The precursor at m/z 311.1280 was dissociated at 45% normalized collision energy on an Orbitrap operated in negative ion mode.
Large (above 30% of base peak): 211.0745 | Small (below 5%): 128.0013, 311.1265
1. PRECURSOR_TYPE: [M-H]-
2. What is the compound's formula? C14H21ClN4O2
3. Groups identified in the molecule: carbamate; piperidine; pyrimidine; aryl chloride
4. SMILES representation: CC(C)(C)OC(=O)N1CCC(Nc2cc(Cl)ncn2)CC1
